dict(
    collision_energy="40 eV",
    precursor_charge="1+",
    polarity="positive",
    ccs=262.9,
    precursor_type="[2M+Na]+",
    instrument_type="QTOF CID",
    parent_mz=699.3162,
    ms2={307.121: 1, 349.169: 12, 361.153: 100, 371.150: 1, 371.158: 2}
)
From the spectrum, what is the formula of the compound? C20H22N2O3. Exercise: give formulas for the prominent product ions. 361.153 C20H22N2NaO3+. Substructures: amide, methoxy, benzene ring. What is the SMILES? COc1ccccc1C(C)NC(=O)C1Cc2ccccc2N1C(C)=O.
